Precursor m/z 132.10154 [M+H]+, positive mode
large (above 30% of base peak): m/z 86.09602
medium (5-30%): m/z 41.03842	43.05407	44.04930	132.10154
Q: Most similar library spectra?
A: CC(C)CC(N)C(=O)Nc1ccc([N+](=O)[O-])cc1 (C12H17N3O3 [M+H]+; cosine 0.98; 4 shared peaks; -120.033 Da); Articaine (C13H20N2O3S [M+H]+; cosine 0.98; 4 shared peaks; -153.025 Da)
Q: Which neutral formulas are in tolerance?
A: C6H13NO2 (-2.8 ppm)
Q: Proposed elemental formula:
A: C6H13NO2
Q: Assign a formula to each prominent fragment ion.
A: 86.09602 C5H12N+, 44.04930 C2H6N+, 43.05407 C3H7+, 41.03842 C3H5+
Q: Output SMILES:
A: CC(C)CC(N)C(=O)O
Q: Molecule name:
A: L-leucine
Q: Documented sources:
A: Caenorhabditis elegans, Homo sapiens and others
Q: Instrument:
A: Orbitrap ID-X
Q: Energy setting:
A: NCE 15/20/60 merged
